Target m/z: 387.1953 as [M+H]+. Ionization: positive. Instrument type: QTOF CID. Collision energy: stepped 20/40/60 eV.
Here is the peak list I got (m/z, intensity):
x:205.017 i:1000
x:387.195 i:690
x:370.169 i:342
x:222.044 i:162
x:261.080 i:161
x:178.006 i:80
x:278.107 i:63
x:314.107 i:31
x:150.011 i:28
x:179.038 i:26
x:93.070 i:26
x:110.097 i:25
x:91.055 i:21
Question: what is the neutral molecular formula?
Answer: C21H27ClN4O
Question: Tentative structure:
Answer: CC(C)(C)n1cc(C(=O)NC2CC3CCC(C2)N3)c(-c2ccccc2Cl)n1
Question: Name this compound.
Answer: N-{8-azabicyclo[3.2.1]octan-3-yl}-1-tert-butyl-3-(2-chlorophenyl)-1H-pyrazole-4-carboxamide
